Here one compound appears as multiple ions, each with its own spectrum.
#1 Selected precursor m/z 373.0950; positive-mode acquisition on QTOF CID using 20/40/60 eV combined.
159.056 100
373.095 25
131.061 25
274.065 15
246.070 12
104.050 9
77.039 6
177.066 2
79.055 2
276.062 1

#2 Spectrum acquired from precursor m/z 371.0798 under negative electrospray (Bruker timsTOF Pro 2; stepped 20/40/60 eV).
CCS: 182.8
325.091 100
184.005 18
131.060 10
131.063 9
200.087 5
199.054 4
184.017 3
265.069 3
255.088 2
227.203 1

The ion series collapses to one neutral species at 372.0877 from 373.0950 as [M+H]+; 372.0871 from 371.0798 as [M-H]-.
1. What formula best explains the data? C15H15F3N4O2S
2. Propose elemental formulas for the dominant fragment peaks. from the [M+H]+ precursor, 274.065 C13H12N3O2S+, 246.070 C12H12N3OS+
3. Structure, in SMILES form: Cc1ccn2cc(C(=O)N3CSCC3C(=O)NCC(F)(F)F)nc2c1
